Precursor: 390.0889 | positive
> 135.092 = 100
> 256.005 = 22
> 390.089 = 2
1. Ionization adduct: [M+H]+
2. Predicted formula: C18H17Cl2N5O
3. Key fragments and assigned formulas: 256.005 C10H8Cl2N3O+; 135.092 C8H11N2+
4. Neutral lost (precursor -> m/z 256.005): C8H10N2
5. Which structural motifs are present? benzene ring; pyrazole; aryl chloride
6. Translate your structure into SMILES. Cn1ncc2c1CCCC2Nc1cnn(-c2ccc(Cl)cc2)c(=O)c1Cl
7. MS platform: Bruker timsTOF Pro 2
8. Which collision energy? 20 eV
9. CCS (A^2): 195.6
